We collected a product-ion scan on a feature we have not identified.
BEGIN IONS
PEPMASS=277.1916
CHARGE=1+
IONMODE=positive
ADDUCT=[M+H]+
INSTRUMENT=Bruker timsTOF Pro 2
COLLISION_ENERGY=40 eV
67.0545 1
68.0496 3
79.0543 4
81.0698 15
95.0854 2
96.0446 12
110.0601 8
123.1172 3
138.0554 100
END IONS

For [M+H]+ the neutral molecule weighs 277.1916 - 1.0073 = 276.1843.
7 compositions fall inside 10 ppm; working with C16H24N2O2 (+2.0 ppm; RDBE 6).
How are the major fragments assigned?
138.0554 C7H8NO2+, loss of C9H17N
110.0601 C6H8NO+, loss of C10H17NO
96.0446 C5H6NO+, loss of C11H19NO
81.0698 C6H9+, loss of C10H16N2O2
79.0543 C6H7+, loss of C10H18N2O2
Fragment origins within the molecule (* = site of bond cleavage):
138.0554 *C(=O)c1nc(CC)oc1C
110.0601 *c1nc(CC)oc1C
On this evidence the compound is 2-(2-ethyl-5-methyl-1,3-oxazole-4-carbonyl)-1-(propan-2-yl)-2-azaspiro[3.3]heptane (C16H24N2O2), SMILES CCc1nc(C(=O)N2CC3(CCC3)C2C(C)C)c(C)o1.
